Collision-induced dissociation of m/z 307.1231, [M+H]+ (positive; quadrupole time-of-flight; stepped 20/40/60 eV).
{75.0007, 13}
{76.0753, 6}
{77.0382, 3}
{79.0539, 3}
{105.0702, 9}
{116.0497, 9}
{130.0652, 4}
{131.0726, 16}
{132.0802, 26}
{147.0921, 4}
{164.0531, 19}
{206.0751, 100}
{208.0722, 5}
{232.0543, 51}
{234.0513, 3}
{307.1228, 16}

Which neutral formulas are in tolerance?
C14H15F5N2 (+0.9 ppm), C15H24Cl2O2 (+1.6 ppm), C14H18N4O2S (+2.5 ppm); 41 CHNOPSFCl formulas within 10 ppm
Give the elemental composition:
C14H18N4O2S
Identify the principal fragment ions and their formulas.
232.0543 C11H10N3OS+; 206.0751 C10H12N3S+; 105.0702 C8H9+; 76.0753 C3H10NO+
Canonical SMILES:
Cc1cc(C)cc(-c2nnc(NC(=O)NC(C)CO)s2)c1
